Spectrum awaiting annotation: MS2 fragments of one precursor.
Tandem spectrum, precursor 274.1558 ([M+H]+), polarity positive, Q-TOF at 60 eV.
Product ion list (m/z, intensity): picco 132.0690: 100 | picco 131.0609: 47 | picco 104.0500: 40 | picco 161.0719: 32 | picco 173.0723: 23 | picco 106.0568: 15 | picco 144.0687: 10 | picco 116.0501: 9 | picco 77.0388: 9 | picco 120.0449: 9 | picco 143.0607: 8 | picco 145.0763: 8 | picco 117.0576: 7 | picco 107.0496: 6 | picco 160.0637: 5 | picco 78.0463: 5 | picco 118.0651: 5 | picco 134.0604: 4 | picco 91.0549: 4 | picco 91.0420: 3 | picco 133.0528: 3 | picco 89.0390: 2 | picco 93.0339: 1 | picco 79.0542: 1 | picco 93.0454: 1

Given [M+H]+, one obtains M = 274.1558 - 1.0073 = 273.1485 Da.
Q: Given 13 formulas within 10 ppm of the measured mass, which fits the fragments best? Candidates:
C8H19N9S +0.4 ppm, 53%
C15H19N3O2 +2.9 ppm, 96%
C10H20ClN7 +6.0 ppm, 30%
C8H16FN9O +8.6 ppm, 80%
Since C15H19N3O2 explains more fragment intensity than any rival, it was chosen (+2.9 ppm, RDBE 8).
The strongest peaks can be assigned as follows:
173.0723 C10H9N2O+, loss of C5H11NO
161.0719 C9H9N2O+, loss of C6H11NO
144.0687 C9H8N2+, loss of C6H12NO2
132.0690 C8H8N2+, loss of C7H12NO2
131.0609 C8H7N2+, loss of C7H13NO2
Substructures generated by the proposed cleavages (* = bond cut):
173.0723 *COc1cccc(-n2ccnc2)c1
161.0719 *Oc1cccc(-n2ccnc2)c1
144.0687 *c1cccc(-n2ccnc2)c1
Which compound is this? N,N-diethyl-2-[3-(1H-imidazol-1-yl)phenoxy]acetamide, C15H19N3O2, SMILES CCN(CC)C(=O)COc1cccc(-n2ccnc2)c1.
